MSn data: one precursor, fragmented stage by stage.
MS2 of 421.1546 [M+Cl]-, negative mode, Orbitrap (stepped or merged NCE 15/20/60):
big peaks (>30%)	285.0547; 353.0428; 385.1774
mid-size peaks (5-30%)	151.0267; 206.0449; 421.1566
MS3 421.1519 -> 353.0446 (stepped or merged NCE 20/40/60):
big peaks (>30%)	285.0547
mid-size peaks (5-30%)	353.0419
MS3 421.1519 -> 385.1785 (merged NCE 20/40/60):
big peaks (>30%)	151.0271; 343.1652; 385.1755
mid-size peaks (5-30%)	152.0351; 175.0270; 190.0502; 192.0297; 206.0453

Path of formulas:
C21H26ClN2O5- -(ClH)-> C21H25N2O5-
- Formula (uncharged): C21H26N2O5
- Enter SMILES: c1(O)cc2c(c(C(O)CNC(C)(C)Cc3ccc(OC)cc3)c1)OCC(=O)N2
- Proper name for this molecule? Olodaterol
